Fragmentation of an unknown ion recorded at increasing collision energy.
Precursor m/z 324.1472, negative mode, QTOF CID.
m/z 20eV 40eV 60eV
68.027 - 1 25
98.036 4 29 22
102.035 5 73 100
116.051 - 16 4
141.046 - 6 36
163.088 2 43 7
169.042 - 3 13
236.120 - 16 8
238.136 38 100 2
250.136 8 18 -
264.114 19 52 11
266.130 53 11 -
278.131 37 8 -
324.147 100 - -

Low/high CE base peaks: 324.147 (C17H18N5O2-) / 102.035 (C7H4N-).
{"adduct": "[M-H]-", "formula": "C17H19N5O2", "smiles": "N#Cc1cccc(C(=O)NC2CCCCC2n2cc(CO)nn2)c1", "name": "3-cyano-N-[(1S,2R)-2-[4-(hydroxymethyl)-1H-1,2,3-triazol-1-yl]cyclohexyl]benzamide"}
